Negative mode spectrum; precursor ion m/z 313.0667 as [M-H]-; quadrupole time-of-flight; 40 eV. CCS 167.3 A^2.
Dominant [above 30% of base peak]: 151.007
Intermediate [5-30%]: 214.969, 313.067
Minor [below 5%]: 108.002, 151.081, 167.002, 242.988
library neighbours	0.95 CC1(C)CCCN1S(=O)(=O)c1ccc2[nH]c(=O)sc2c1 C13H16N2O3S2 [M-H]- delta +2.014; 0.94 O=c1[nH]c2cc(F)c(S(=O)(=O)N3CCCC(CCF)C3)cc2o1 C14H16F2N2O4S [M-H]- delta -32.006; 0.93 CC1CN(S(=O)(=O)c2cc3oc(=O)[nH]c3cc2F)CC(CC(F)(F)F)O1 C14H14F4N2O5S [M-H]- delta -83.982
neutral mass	314.0737
candidate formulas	C13H15FN2O4S (+1.0 ppm), C11H17F2O6P (+2.9 ppm), C14H11FN6S (-3.2 ppm); 69 CHNOPSFCl formulas within 10 ppm
formula	C13H15FN2O4S
fragments	242.988 C8H4FN2O4S-; 214.969 C7H2FNO4S-
groups	sulfonamide; benzene ring; aryl fluoride
smiles	CCC1(C)CN(S(=O)(=O)c2cc3oc(=O)[nH]c3cc2F)C1
